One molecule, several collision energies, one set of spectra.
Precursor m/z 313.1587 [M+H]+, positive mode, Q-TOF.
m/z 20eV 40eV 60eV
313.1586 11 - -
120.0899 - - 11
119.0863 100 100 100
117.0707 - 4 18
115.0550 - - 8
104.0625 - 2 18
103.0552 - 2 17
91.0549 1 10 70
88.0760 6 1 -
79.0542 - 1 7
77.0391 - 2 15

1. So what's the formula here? C15H24N2O3S
2. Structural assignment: Cc1cccc(CNCCS(=O)(=O)N2CCOCC2)c1C
